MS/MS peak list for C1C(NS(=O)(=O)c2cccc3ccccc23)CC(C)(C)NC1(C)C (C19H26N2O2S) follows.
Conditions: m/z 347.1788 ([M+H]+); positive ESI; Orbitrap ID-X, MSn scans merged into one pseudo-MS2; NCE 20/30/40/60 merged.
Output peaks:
58.0649 <0.68> 81.0697 <0.23> 123.1166 <0.18> 140.1431 <0.30> 145.0647 <0.70> 155.0602 <0.67> 274.0899 <0.18> 347.1783 <1.00>
